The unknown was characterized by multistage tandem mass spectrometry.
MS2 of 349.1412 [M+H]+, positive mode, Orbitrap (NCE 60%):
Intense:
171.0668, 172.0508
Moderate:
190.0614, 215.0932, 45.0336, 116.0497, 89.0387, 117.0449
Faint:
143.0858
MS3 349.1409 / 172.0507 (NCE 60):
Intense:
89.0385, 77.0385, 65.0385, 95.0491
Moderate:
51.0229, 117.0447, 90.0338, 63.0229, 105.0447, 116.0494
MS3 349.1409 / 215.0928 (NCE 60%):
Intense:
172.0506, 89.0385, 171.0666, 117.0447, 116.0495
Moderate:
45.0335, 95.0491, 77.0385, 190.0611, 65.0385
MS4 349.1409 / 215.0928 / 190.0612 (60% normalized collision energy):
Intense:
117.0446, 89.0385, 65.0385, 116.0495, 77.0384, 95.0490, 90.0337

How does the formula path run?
C18H17N6O2+, minus C9H11N3O gives C9H6N3O+
C18H17N6O2+, minus C7H6N2O gives C11H11N4O+
What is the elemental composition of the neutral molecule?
C18H16N6O2
Putative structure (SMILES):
c1cccc(-n2ncc(C(=O)NCCn3cc(-c4ccco4)cn3)n2)c1
